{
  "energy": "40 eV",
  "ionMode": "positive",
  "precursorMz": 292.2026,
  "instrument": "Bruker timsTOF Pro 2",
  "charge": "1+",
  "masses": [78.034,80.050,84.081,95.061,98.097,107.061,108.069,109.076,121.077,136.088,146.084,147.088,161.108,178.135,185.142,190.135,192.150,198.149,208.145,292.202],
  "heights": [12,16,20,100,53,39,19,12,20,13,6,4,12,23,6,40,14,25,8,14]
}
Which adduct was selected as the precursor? [M+H]+. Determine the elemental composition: C16H25N3O2. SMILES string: CC1(C)CN(Cc2ccnc(N)c2)CC2(CCCOC2)O1.
